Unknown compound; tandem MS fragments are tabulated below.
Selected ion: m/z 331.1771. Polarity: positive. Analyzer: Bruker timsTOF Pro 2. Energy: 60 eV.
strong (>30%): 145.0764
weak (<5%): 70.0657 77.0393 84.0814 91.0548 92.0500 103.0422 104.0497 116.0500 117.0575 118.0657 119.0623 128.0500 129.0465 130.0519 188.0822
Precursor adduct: [M+H]+. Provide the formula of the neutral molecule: C17H22N4O3. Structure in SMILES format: C(=O)(OC)C1CCCN(C(=O)NCc2nc3ccccc3n2C)C1.
